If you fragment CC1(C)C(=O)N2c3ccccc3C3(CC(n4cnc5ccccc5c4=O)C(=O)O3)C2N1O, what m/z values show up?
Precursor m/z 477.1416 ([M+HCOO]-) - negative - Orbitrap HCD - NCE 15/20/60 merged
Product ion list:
431.1339 394 C23H19N4O5-
401.1363 42
286.0967 23 C18H12N3O-
285.0866 40 C15H13N2O4-
241.0968 52 C14H13N2O2-
226.0735 22
171.0923 95 C11H11N2-
159.0558 34 C9H7N2O-
145.0404 999 C8H5N2O-
144.0451 33 C9H6NO-
131.0612 53 C8H7N2-
130.0658 29 C9H8N-
44.9978 43 CHO2-
